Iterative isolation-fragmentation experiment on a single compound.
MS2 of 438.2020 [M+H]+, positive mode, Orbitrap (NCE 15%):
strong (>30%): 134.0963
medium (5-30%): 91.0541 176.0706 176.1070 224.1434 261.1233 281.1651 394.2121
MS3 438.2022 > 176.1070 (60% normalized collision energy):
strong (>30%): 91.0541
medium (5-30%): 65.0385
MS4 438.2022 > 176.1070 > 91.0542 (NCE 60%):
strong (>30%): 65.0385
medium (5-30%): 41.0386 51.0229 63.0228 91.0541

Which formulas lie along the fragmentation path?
C24H28N3O5+ -(C13H14N2O4)-> C11H14NO+ -(C4H7NO)-> C7H7+
formula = C24H27N3O5
smiles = O=C(NCC(=O)N1CCc2ccccc2C1)C1CC(O)CN1C(=O)OCc1ccccc1
